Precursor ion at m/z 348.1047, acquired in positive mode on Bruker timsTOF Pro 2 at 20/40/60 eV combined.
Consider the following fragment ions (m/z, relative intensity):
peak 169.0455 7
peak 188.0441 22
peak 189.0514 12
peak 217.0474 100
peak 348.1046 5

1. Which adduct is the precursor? [M+H]+
2. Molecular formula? C18H15F2NO4
3. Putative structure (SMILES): O=C(O)C1CN(C(=O)c2ccc(-c3ccc(F)cc3)cc2F)CCO1
